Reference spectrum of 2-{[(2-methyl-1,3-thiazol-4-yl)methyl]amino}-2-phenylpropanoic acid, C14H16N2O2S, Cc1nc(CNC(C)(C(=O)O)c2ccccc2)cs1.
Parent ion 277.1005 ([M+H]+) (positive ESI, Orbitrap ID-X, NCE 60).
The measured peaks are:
Large (> 30 %): 70.995 / 103.054 [C8H7+] / 112.021 [C5H6NS+]. Medium (5–30 %): 43.018 [C2H3O+] / 44.979 / 130.032. Small (≤ 5 %): 95.049 / 121.064 [C8H9O+].
